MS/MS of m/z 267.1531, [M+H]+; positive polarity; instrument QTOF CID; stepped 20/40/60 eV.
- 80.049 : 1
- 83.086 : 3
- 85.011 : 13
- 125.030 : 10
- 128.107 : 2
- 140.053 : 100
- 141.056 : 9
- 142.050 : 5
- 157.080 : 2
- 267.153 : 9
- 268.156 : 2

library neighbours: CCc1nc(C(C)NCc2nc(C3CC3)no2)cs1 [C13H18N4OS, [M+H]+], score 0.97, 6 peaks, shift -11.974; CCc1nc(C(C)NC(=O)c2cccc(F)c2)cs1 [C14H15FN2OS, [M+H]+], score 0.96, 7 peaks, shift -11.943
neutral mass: 266.1453
formula: C14H22N2OS
fragments: 140.053 C7H10NS+, 125.030 C6H7NS+
smiles: CCc1nc(C(C)NC(=O)CC2CCCC2)cs1
name: 2-cyclopentyl-N-[1-(2-ethyl-1,3-thiazol-4-yl)ethyl]acetamide
